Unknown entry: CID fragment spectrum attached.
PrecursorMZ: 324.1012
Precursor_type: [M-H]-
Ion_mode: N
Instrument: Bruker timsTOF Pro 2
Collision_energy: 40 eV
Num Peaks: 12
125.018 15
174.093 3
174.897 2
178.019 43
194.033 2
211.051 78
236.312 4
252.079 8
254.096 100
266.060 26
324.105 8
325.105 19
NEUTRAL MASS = 325.1081
FORMULA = C16H20ClNO4
RDBE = 7
SMILES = CC(C)(Cc1cccc(Cl)c1)C(=O)N1CCOC(C(=O)O)C1
